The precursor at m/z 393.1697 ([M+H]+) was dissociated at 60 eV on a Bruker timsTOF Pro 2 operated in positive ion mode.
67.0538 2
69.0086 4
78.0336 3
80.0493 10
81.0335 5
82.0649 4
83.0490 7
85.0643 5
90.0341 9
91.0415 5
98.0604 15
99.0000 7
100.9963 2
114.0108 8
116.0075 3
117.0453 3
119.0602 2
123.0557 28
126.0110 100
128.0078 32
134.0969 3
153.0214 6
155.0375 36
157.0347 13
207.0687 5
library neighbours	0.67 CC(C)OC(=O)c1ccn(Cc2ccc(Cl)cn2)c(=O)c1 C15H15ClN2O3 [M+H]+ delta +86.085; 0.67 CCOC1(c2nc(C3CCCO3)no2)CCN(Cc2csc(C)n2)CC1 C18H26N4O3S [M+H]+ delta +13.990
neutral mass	392.1615
formula	C19H25ClN4O3
fragments	155.0375 C7H8ClN2+; 126.0110 C6H5ClN+; 123.0557 C6H7N2O+
smiles	C1CN(Cc2ccncc2Cl)CCC1(OC)c1nc(C2CCOCC2)no1
